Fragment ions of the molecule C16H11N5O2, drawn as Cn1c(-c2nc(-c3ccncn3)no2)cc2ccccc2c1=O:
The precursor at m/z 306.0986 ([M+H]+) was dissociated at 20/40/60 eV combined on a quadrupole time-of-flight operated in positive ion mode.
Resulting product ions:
Tall (over 30%):
89.0392	158.0606 [C10H8NO+]	306.0992 [C16H12N5O2+]
Medium (5 to 30%):
103.0556	131.0501	186.0552
Short (up to 5%):
73.0655	117.0322	122.0352	127.0368	131.0741 [C9H9N+]	132.0449	166.0969	186.0635	201.0667
Ion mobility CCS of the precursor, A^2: 171.4
